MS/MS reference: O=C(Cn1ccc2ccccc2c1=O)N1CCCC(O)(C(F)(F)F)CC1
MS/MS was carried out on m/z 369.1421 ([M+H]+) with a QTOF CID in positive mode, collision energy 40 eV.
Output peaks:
#m/z (Th),I
158.0604,1.00
186.0554,0.28
128.0497,0.21
